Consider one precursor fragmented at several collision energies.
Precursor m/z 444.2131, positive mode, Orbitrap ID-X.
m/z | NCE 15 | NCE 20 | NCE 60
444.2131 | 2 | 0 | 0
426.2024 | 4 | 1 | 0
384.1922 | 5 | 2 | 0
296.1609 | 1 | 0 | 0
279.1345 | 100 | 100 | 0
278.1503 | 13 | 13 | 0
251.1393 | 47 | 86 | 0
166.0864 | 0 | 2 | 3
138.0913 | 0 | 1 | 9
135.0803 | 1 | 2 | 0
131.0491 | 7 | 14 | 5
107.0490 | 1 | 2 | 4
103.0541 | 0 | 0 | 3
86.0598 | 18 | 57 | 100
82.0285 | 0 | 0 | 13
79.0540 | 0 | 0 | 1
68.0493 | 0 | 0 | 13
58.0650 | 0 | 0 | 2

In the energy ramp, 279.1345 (C14H19N2O4+) starts as the base peak and 86.0598 (C4H8NO+) ends as it.
{"adduct": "[M+H]+", "fragments": "279.1345 C14H19N2O4+, 278.1503 C14H20N3O3+, 251.1393 C13H19N2O3+, 131.0491 C9H7O+, 86.0598 C4H8NO+, 82.0285 C4H4NO+, 68.0493 C4H6N+", "formula": "C23H29N3O6", "name": "VHL Ligand 8", "smiles": "Cc1cc(C(C(=O)N2CC(O)CC2C(=O)NC(CC(=O)O)c2ccccc2)C(C)C)on1"}
